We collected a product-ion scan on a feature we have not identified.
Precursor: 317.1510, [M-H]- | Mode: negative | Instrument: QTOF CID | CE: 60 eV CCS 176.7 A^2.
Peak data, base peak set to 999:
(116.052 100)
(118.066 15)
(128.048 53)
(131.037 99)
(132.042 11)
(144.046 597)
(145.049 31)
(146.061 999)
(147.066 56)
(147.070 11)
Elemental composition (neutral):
C17H22N2O4
Tentative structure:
CN(CCC(=O)O)C(=O)CCCN1C(=O)CCc2ccccc21
